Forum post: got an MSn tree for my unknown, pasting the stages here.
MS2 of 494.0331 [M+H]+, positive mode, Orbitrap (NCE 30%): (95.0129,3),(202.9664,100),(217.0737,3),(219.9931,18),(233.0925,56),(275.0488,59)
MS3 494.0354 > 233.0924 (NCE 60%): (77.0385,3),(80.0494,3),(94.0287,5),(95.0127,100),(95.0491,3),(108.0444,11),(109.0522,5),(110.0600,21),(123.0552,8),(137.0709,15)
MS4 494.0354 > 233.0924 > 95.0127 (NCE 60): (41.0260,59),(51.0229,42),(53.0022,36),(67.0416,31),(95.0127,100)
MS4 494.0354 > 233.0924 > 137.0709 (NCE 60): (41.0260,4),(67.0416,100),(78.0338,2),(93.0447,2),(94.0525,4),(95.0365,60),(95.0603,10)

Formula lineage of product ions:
C21H18Cl2N3O5S+ -(C9H5Cl2NO2S)-> C12H13N2O3+ -(C7H10N2O)-> C5H3O2+
C21H18Cl2N3O5S+ -(C9H5Cl2NO2S)-> C12H13N2O3+ -(C5H4O2)-> C7H9N2O+
Formula: C21H17Cl2N3O5S
Smiles: COc1ccc(NC(=O)c2ccco2)cc1NC(=S)NC(=O)c1cc(Cl)cc(Cl)c1OC
Name: N-[3-({[(3,5-dichloro-2-methoxybenzoyl)amino]carbothioyl}amino)-4-methoxyphenyl]-2-furamide
